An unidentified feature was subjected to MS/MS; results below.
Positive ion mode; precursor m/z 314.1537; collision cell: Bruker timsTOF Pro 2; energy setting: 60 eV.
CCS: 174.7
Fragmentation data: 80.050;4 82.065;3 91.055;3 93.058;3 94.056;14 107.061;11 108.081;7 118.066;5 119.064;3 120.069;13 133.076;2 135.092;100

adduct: [M+H]+
neutral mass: 313.1460
precursor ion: C14H24N3O3S+
fragments: 135.092 C8H11N2+, 120.069 C7H8N2+, 107.061 C6H7N2+
formula: C14H23N3O3S
rdbe: 5
groups: sulfonamide; imidazole
name: N-({5H,6H,7H,8H-imidazo[1,2-a]pyridin-2-yl}methyl)-2-(oxolan-2-yl)ethane-1-sulfonamide
smiles: O=S(=O)(CCC1CCCO1)NCc1cn2c(n1)CCCC2
